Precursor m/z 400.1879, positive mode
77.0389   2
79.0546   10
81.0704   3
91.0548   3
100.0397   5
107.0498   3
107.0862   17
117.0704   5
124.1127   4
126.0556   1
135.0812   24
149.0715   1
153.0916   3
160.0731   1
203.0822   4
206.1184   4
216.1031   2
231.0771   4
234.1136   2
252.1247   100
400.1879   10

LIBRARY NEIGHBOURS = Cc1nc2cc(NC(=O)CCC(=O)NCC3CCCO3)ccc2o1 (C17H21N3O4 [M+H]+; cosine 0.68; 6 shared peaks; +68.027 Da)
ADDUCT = [M+H]+
NEUTRAL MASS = 399.1794
FORMULA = C21H25N3O5
PRECURSOR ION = C21H26N3O5+
SMILES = COc1ccc(-c2noc(CCC(=O)N3C(C(=O)O)CC4CCCCC43)n2)cc1
NAME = 1-{3-[3-(4-methoxyphenyl)-1,2,4-oxadiazol-5-yl]propanoyl}-octahydro-1H-indole-2-carboxylic acid
INSTRUMENT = Bruker timsTOF Pro 2
COLLISION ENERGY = 20/40/60 eV combined
CCS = 199.0
